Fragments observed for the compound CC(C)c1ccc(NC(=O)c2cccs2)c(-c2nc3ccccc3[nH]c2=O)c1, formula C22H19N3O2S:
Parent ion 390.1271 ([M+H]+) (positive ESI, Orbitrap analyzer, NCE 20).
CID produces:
peak_mz,Abundance,annotation
110.990,1000,C5H3OS+
262.134,462,C17H16N3+
390.127,367,C22H20N3O2S+
306.123,145,C18H16N3O2+
372.116,114,C22H18N3OS+
